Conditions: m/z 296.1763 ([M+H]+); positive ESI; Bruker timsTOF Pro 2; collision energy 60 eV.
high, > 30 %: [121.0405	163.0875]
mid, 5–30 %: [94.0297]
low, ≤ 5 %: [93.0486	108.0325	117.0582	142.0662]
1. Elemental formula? C18H21N3O
2. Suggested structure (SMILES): Cc1ccc2c(c1)CCN2C(=O)c1cnn2c1CC(C)CC2
